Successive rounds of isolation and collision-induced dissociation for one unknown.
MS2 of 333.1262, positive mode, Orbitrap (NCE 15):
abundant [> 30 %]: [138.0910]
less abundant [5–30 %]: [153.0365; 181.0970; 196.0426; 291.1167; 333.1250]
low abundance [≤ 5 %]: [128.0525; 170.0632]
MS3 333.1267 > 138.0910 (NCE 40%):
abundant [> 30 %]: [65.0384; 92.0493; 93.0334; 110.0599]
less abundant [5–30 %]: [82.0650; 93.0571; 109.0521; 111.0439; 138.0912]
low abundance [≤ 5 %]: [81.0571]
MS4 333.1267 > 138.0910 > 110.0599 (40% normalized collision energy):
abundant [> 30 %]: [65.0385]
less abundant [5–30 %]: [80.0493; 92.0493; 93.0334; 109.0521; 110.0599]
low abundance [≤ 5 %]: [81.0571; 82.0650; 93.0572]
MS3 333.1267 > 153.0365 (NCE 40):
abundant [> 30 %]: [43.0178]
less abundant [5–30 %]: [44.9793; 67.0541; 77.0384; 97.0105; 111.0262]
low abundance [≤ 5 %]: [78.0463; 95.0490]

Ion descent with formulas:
C17H21N2O3S+ -(C9H9NO2S)-> C8H12NO+ -(C2H4)-> C6H8NO+
C17H21N2O3S+ -(C9H12N2O2)-> C8H9OS+
1. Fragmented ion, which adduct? [M+H]+
2. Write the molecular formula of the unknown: C17H20N2O3S
3. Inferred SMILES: CCOc1ccc(NC(=O)NCCc2ccc(C(C)=O)s2)cc1
